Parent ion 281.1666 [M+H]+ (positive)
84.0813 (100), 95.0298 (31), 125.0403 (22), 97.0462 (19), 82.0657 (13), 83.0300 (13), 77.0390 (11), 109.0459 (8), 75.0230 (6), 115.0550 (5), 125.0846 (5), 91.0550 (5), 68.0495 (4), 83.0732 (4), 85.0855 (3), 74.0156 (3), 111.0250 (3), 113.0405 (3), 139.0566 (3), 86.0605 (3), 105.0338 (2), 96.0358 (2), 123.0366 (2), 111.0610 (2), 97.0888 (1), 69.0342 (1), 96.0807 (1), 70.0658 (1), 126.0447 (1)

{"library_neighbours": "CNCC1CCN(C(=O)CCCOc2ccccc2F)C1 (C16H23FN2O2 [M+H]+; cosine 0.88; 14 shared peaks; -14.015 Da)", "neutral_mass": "280.1587", "candidate_formulas": "C15H21FN2O2 (+2.2 ppm), C15H24N2OS (-5.7 ppm), C18H20N2O (+6.3 ppm), C8H18F2N8O (+7.7 ppm), C10H24N4O3S (+8.6 ppm); 13 CHNOPSFCl formulas within 10 ppm", "formula": "C15H21FN2O2", "smiles": "NCC1CCCN1C(=O)CCCOc1ccccc1F", "name": "1-[2-(aminomethyl)pyrrolidin-1-yl]-4-(2-fluorophenoxy)butan-1-one", "instrument": "Bruker timsTOF Pro 2", "collision_energy": "60 eV", "ccs": "160.9"}
